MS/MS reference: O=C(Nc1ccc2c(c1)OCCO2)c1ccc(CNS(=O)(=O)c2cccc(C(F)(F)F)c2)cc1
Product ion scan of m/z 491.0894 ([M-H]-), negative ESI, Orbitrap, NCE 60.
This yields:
30-100%: m/z 145.0267
5-30%: m/z 63.9622 [O2S-] 64.9700 [HO2S-] 122.0245 [C6H4NO2-] 160.0375 161.0217 198.0557 [C12H8NO2-] 208.9884 [C7H4F3O2S-] 223.9995 [C7H5F3NO2S-] 226.0506 228.0661 251.0460
